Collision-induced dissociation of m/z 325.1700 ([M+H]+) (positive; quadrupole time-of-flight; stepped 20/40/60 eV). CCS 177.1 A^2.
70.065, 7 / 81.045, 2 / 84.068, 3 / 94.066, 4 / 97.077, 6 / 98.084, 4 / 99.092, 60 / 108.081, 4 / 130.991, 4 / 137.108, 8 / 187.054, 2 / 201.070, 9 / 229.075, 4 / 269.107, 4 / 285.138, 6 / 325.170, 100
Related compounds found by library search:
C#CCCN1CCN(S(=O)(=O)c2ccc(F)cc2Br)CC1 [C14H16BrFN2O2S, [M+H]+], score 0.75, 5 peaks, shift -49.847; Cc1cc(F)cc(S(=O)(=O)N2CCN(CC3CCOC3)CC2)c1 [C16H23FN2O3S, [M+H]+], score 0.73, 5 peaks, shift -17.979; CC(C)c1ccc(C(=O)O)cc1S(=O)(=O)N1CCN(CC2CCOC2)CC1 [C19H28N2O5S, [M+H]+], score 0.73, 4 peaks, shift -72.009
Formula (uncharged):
C15H24N4O2S
Groups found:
tertiary amine, sulfonamide, piperazine, imidazole, alkyne
Give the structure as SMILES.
n1cn(C(C)CC)cc1S(=O)(=O)N1CCN(CCC#C)CC1
